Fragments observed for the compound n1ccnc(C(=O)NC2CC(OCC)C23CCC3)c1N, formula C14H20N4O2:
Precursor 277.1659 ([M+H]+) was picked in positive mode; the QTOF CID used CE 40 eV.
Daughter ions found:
77.0390 0.25 C6H5+ | 91.0546 0.22 C7H7+ | 93.0702 0.11 C7H9+ | 94.0404 1.00 C4H4N3+ | 96.0562 0.08 C4H6N3+ | 110.0969 0.19 C7H12N+ | 122.0354 0.28 C5H4N3O+ | 151.0623 0.10 C6H7N4O+
Collision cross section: 174.6
